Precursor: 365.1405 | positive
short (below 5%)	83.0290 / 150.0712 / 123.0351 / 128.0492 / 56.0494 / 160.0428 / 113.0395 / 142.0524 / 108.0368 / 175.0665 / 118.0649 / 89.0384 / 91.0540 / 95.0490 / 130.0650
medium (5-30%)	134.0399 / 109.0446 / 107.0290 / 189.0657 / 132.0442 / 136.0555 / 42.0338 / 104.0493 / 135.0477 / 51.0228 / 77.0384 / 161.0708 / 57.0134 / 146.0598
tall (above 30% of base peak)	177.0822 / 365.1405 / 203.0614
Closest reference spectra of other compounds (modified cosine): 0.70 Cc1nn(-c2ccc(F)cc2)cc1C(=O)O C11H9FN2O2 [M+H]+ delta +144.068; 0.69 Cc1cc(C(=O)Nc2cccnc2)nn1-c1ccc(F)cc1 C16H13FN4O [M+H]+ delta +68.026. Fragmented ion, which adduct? [M+H]+. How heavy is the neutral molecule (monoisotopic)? 364.1336. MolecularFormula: C20H17FN4O2. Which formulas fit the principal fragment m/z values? 203.0614 C11H8FN2O+, 177.0822 C10H10FN2+, 109.0446 C7H6F+. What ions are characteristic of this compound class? 109.0446 = fluorobenzyl, 77.0384 = phenyl. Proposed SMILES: Cn1nc(-c2ccc(F)cc2)cc1C(=O)Nc1ccc2c(c1)C(=O)NCC2. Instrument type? Orbitrap ID-X, MSn scans merged into one pseudo-MS2. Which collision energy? NCE 20/40/45/60 merged.
